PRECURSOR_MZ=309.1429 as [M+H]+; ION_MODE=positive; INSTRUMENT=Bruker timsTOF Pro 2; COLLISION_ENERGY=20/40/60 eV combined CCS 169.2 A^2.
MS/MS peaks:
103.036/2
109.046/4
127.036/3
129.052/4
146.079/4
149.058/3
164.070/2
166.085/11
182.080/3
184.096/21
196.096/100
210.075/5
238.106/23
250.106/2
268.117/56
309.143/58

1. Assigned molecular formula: C13H19F3N2O3
2. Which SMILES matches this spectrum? CC(=O)N1CC(C(=O)N2CCCC(O)(C(F)(F)F)CC2)C1
